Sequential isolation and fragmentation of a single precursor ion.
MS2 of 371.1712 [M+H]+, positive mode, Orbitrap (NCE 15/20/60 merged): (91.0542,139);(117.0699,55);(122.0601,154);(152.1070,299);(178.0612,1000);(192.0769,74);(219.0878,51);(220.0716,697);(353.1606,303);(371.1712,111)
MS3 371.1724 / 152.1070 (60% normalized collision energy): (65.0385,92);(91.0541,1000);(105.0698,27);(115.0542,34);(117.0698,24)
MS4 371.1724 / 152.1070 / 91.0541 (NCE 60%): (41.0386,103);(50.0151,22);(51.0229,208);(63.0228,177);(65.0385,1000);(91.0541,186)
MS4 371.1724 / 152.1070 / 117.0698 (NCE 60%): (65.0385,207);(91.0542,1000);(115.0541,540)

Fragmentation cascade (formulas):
C19H23N4O4+, minus C10H9N3O3 gives C9H14NO+, minus C2H7NO gives C7H7+
C19H23N4O4+, minus C10H9N3O3 gives C9H14NO+, minus H5NO gives C9H9+
1. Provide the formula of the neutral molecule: C19H22N4O4
2. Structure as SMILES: Cc1[nH]c2cc(=O)[nH]n2c(=O)c1CCC(=O)NC(CO)Cc1ccccc1
